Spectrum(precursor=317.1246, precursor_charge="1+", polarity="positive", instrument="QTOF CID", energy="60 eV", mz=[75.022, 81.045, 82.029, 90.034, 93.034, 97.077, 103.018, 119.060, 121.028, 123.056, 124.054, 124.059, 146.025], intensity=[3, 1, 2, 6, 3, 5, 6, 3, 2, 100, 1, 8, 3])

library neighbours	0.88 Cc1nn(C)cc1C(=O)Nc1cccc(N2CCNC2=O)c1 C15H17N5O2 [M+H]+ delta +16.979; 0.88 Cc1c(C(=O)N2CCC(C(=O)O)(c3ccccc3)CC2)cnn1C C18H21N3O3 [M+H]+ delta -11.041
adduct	[M+H]+
neutral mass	316.1172
formula	C15H16N4O4
fragments	123.056 C6H7N2O+; 103.018 C7H3O+; 90.034 C6H4N+
smiles	Cc1cc(C(=O)Nc2ccc(C(=O)NCC(=O)O)cc2)n(C)n1
